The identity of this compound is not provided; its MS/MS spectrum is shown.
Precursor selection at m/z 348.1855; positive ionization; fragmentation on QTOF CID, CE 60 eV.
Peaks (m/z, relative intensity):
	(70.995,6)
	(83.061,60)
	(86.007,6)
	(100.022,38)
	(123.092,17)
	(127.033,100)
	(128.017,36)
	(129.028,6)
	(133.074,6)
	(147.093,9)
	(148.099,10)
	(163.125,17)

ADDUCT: [M+H]+
FORMULA: C17H25N5OS
SMILES: n1c(CN2CCCC2c2c(C)nn(C)c2C)csc1N(C)C(C)=O
